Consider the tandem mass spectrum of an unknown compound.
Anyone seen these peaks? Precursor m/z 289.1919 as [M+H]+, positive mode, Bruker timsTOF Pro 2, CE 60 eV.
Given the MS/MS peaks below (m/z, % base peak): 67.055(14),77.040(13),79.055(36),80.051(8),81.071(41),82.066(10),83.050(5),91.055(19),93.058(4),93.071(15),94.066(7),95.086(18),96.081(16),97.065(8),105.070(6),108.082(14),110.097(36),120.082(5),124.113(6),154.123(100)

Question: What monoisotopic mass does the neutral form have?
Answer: 288.1838
Question: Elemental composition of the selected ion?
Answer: C17H25N2O2+
Question: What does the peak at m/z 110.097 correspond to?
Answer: C7H12N+
Question: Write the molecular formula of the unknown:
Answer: C17H24N2O2
Question: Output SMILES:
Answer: Cc1ccc(NC(=O)CN2CCC3(CCOCC3)C2)cc1
Question: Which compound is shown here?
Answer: N-(4-methylphenyl)-2-{8-oxa-2-azaspiro[4.5]decan-2-yl}acetamide
